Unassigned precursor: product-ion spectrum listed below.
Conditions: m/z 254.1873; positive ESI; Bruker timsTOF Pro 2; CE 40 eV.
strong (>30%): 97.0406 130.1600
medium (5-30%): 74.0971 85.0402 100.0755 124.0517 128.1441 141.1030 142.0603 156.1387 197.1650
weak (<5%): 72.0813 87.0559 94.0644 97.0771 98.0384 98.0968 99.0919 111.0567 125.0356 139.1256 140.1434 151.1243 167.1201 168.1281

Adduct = [M+H]+
Neutral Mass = 253.1790
Precursor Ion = C13H24N3O2+
Fragments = 156.1387 C9H18NO+, 130.1600 C8H20N+, 97.0406 C4H5N2O+
Formula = C13H23N3O2
Rdbe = 4
Groups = amide
Smiles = CCCCN(CCCC)C(=O)Cc1nonc1C
